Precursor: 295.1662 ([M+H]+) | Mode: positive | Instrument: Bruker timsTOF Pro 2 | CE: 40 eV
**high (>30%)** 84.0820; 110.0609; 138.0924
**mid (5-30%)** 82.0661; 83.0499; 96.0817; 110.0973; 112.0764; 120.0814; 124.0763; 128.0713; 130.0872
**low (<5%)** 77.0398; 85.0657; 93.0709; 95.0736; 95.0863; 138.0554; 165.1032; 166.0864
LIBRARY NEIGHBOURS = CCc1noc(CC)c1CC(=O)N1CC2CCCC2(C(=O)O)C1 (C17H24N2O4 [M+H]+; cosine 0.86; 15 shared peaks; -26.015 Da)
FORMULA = C15H22N2O4
PRECURSOR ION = C15H23N2O4+
GROUPS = carboxylic acid, amide, pyrrolidine
NAME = 1-[2-(3,5-diethyl-1,2-oxazol-4-yl)acetyl]-3-methylpyrrolidine-3-carboxylic acid
SMILES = CCc1noc(CC)c1CC(=O)N1CCC(C)(C(=O)O)C1
